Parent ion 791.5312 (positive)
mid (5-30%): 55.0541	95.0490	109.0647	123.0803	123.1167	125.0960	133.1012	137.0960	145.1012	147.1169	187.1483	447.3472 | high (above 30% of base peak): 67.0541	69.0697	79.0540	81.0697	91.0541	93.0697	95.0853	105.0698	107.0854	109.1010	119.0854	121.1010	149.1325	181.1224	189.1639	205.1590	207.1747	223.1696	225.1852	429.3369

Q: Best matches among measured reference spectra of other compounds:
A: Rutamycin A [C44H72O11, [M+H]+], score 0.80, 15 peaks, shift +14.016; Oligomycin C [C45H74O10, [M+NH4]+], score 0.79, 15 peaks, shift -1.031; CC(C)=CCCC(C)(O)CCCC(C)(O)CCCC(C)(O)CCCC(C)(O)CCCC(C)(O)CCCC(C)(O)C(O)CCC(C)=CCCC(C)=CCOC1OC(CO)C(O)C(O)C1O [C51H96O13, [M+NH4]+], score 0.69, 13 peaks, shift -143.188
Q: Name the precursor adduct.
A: [M+H]+
Q: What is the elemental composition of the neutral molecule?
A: C45H74O11
Q: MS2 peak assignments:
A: 181.1224 C11H17O2+, 107.0854 C8H11+, 95.0853 C7H11+, 93.0697 C7H9+, 67.0541 C5H7+
Q: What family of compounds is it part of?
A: Phenylpropanoids and polyketides / Macrolides and analogues
Q: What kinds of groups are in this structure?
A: lactone, ketone, alcohol
Q: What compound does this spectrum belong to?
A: Oligomycin A
Q: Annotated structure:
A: CCC1C=CC=CCC(C)C(O)C(C)(O)C(=O)C(C)C(O)C(C)C(=O)C(C)C(O)C(C)C=CC(=O)OC2C(C)C(CC1)OC1(CCC(C)C(CC(C)O)O1)C2C
Q: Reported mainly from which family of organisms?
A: Streptomycetaceae
Q: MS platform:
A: Orbitrap ID-X
Q: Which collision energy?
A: NCE 15/20/60 merged
